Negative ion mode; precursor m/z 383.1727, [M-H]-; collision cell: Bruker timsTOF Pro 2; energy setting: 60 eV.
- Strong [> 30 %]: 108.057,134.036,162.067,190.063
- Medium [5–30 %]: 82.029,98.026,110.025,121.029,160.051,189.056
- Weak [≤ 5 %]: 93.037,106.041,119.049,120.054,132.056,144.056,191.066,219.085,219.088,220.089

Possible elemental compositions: C20H24N4O4 (+0.6 ppm), C12H25F5N4O4 (+1.0 ppm), C14H25N8O3P (+3.3 ppm), C16H32O8S (-4.7 ppm), C18H31F3OS2 (+8.2 ppm); 83 CHNOPSFCl formulas within 10 ppm. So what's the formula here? C20H24N4O4. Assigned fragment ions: 190.063 C9H8N3O2-; 189.056 C11H9O3-; 162.067 C8H8N3O-; 160.051 C8H6N3O-; 134.036 C6H4N3O-; 121.029 C7H5O2-; 108.057 C5H6N3-; 98.026 C4H4NO2-. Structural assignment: COc1ccc(CCN2CC(C(=O)Nc3ccc(N)nc3)CC2=O)cc1OC. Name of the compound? N-(6-aminopyridin-3-yl)-1-[2-(3,4-dimethoxyphenyl)ethyl]-5-oxopyrrolidine-3-carboxamide.
